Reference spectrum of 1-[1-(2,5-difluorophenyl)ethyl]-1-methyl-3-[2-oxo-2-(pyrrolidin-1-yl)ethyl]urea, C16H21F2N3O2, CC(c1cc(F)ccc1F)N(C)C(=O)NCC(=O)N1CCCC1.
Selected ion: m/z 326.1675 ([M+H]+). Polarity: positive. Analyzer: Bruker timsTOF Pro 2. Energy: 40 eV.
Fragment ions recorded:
mz = [141.0513, 155.0818, 121.0452, 101.0356, 129.1024, 72.0806, 98.0600, 113.0348];
intensity = [100.0, 50.4, 20.0, 19.7, 13.1, 12.5, 11.0, 11.0];
ann = ["C8H7F2+", "C7H11N2O2+", "C8H6F+", "C3H5N2O2+", "C6H13N2O+", "C4H10N+", "C5H8NO+", "C4H5N2O2+"]
Ion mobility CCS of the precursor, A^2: 176.1
